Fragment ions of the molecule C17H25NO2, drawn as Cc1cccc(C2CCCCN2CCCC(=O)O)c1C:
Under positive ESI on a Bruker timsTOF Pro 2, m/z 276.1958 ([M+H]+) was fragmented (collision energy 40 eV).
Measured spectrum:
- s (over 30%): 98.061	119.086	145.102
- m (5 to 30%): 70.066	87.045	91.055	129.070	130.078	131.086	143.086	158.109	173.133
